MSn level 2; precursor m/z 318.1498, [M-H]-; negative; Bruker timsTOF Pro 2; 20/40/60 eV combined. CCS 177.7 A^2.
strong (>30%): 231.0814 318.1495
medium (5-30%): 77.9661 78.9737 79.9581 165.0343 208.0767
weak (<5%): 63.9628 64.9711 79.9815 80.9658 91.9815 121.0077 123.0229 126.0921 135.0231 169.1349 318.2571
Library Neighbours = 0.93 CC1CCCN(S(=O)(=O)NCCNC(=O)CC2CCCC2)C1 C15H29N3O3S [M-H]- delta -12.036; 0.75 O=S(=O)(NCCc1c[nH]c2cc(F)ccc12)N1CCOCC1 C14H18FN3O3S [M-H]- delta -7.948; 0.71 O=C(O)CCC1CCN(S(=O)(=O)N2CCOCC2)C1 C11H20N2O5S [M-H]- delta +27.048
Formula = C13H25N3O4S
Fragments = 231.0814 C9H15N2O3S-; 208.0767 C6H14N3O3S-; 169.1349 C9H17N2O-; 91.9815 CH2NO2S-; 79.9581 O3S-; 78.9737 HNO2S-; 77.9661 NO2S-; 64.9711 HO2S-
Name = 2-cyclopentyl-N-{2-[(morpholine-4-sulfonyl)amino]ethyl}acetamide
Smiles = O=C(CC1CCCC1)NCCNS(=O)(=O)N1CCOCC1
